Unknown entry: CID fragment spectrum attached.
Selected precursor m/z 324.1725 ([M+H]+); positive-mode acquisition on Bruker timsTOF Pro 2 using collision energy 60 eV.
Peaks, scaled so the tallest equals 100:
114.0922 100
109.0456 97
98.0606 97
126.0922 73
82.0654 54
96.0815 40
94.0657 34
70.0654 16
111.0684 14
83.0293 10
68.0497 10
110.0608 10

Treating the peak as [M+H]+ leaves a neutral of 324.1725 - 1.0073 = 323.1652 Da.
Mass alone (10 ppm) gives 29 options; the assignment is C16H22FN3O3, error +2.2 ppm, RDBE 7.
Major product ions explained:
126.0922 C7H12NO+, loss of C9H11FN2O2
114.0922 C6H12NO+, loss of C10H11FN2O2
111.0684 C6H9NO+, loss of C10H14FN2O2
109.0456 C7H6F+, loss of C9H17N3O3; fluorobenzyl
98.0606 C5H8NO+, loss of C11H15FN2O2
96.0815 C6H10N+, loss of C10H13FN2O3
82.0654 C5H8N+, loss of C11H15FN2O3
70.0654 C4H8N+, loss of C12H15FN2O3; pyrrolinium (proline/pyrrolidine immonium)
68.0497 C4H6N+, loss of C12H17FN2O3
Likely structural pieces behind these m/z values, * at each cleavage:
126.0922 *CN1CCCC1(*)COC
114.0922 *N1CCCC1(*)COC
111.0684 *N1CCCC1(*)COC
109.0456 *Cc1ccccc1F
Solution: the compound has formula C16H22FN3O3 and SMILES COCC1(C(N)=O)CCCN1CC(=O)NCc1ccccc1F.
